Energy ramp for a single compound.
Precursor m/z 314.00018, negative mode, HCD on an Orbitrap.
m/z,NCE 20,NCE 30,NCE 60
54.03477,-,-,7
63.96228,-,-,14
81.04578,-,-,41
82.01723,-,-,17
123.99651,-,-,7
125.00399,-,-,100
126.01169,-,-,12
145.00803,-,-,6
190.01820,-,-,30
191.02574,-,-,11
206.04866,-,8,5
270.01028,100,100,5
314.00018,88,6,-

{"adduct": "[M-H]-", "fragments": "270.01028 C10H9ClN3O2S-, 126.01169 C6H5ClN-, 81.04578 C4H5N2-, 63.96228 O2S-", "formula": "C11H10ClN3O4S", "smiles": "Cn1nccc1S(=O)(=O)Nc1ccc(Cl)cc1C(=O)O"}
